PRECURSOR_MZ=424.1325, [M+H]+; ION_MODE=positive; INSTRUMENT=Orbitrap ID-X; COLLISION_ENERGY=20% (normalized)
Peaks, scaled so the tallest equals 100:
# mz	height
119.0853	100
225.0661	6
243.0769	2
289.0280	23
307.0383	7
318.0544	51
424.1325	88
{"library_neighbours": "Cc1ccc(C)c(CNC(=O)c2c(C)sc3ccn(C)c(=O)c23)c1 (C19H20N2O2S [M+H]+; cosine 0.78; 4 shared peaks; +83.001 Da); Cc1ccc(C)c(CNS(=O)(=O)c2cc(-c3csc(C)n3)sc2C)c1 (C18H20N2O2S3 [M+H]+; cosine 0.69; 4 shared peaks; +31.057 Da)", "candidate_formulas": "C22H21N3O4S (-0.1 ppm), C23H22NO5P (+3.9 ppm), C14H25F3NO8P (-4.2 ppm), C15H23F5NO5P (+4.3 ppm); 101 CHNOPSFCl formulas within 5 ppm", "formula": "C22H21N3O4S", "fragments": "318.0544 C14H12N3O4S+; 289.0280 C13H9N2O4S+; 225.0661 C13H9N2O2+; 119.0853 C9H11+", "smiles": "Cc1ccc(CNS(=O)(=O)c2ccc3c(c2)C(=O)N(C)c2ncccc2O3)cc1C"}
